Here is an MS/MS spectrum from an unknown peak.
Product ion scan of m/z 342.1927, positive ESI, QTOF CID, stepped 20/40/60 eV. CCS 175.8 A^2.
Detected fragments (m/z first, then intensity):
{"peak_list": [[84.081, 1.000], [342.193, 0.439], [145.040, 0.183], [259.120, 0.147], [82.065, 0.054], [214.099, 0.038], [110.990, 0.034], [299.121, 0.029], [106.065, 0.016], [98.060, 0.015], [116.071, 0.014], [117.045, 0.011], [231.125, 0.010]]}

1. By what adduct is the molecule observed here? [M+H]+
2. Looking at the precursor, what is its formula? C18H24N5O2+
3. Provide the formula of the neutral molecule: C18H23N5O2
4. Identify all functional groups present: amide, tertiary amine, benzene ring, pyrrolidine, pyrazole
5. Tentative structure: CN1CCCC1C(=O)NCC1CN(C(=O)c2n[nH]c3ccccc23)C1
